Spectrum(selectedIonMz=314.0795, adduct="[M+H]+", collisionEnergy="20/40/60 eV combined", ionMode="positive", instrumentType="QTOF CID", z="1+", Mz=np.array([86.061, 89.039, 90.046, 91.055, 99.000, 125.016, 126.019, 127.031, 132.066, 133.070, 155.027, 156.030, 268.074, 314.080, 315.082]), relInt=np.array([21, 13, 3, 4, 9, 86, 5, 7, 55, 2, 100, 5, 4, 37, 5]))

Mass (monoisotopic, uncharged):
313.0717
Determine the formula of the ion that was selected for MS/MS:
C14H17ClNO5+
Note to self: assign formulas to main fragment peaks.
268.074 C13H15ClNO3+; 155.027 C8H8ClO+; 132.066 C5H10NO3+; 127.031 C7H8Cl+; 125.016 C7H6Cl+; 99.000 C5H4Cl+; 89.039 C7H5+; 86.061 C4H8NO+
Identify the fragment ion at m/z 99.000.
C5H4Cl+
So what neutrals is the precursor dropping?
CH2O2 (formic acid (or H2O + CO)) to 268.074
Key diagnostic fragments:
125.016 = chlorobenzyl; 91.055 = benzyl/tropylium
Write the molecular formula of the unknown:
C14H16ClNO5
Calculate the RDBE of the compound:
7
Functional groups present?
carboxylic acid, amide, methoxy, benzene ring, morpholine, aryl chloride
Can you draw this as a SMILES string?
COc1ccc(Cl)cc1CC(=O)N1CCOC(C(=O)O)C1
